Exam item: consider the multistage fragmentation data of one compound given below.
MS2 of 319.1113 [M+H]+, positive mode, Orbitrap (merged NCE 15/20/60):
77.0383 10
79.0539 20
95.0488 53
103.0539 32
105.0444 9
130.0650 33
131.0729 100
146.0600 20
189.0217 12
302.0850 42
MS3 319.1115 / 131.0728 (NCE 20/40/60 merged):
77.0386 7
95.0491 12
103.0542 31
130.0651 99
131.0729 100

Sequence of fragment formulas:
C16H19N2O3S+, minus C7H10NO3S gives C9H9N+
Give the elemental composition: C16H18N2O3S
Connectivity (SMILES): c1cccc2c1CC(NS(=O)(=O)c1ccccc1OC)C2N
